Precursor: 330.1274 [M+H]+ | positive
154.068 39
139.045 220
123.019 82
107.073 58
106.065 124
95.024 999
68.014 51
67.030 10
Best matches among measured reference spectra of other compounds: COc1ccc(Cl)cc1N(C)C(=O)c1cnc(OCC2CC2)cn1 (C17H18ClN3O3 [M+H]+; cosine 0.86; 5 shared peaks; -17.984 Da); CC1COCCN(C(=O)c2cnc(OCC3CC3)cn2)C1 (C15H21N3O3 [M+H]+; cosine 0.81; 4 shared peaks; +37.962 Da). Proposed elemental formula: C17H19N3O2S. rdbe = 10. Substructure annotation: amide, thioether, benzene ring. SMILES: CSc1cccc(N(C)C(=O)c2cnc(OCC3CC3)cn2)c1. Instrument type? Bruker timsTOF Pro 2. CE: 60 eV. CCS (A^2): 180.8.
